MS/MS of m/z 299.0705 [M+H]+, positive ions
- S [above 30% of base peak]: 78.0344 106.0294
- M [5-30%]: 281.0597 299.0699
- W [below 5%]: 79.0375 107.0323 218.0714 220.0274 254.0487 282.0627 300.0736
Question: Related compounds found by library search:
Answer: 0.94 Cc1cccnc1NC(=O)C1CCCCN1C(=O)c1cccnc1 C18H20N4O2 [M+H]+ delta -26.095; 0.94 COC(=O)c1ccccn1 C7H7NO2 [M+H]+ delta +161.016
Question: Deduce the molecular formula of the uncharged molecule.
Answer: C15H11ClN4O
Question: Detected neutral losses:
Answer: H2O (water) to 281.0597
Question: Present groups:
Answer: amide, benzene ring, pyridine, pyrazole, aryl chloride
Question: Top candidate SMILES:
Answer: c1ccn(-c2c(Cl)cccc2NC(=O)c2cccnc2)n1
Question: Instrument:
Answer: Bruker timsTOF Pro 2
Question: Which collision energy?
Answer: 20/40/60 eV combined
Question: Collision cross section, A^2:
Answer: 165.5
